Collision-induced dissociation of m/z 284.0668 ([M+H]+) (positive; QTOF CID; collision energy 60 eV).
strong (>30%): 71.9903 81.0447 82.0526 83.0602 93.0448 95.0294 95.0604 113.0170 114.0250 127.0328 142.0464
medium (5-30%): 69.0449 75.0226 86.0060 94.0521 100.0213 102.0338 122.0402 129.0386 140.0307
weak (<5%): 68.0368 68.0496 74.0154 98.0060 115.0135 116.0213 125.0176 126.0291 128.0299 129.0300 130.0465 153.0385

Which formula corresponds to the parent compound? C12H11F2N3OS. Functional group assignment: amide; thioether; benzene ring; imidazole; aryl fluoride. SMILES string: Cn1ccnc1SCC(=O)Nc1c(F)cccc1F.
